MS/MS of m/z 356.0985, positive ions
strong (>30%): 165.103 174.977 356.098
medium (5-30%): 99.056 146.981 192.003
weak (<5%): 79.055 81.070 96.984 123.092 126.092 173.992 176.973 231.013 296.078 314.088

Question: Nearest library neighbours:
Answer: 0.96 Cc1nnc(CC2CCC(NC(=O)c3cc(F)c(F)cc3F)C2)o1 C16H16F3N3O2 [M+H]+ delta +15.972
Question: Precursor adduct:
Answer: [M+H]+
Question: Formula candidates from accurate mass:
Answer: C16H16ClF2N3O2 (+3.7 ppm), C18H23Cl2NS (-4.5 ppm), C13H20Cl2F5N (+5.4 ppm), C20H13N5S (+5.8 ppm), C11H17Cl2F2N7 (+6.1 ppm); 98 CHNOPSFCl formulas within 10 ppm
Question: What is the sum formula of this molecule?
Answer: C16H16ClF2N3O2
Question: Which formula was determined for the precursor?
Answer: C16H17ClF2N3O2+
Question: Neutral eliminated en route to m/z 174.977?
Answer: C9H15N3O
Question: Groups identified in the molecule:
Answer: amide, benzene ring, aryl fluoride, aryl chloride
Question: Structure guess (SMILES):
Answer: Cc1nnc(CC2CCC(NC(=O)c3c(F)ccc(F)c3Cl)C2)o1
Question: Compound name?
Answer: 2-chloro-3,6-difluoro-N-[(1S,3R)-3-[(5-methyl-1,3,4-oxadiazol-2-yl)methyl]cyclopentyl]benzamide
Question: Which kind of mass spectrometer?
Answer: Bruker timsTOF Pro 2
Question: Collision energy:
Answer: stepped 20/40/60 eV
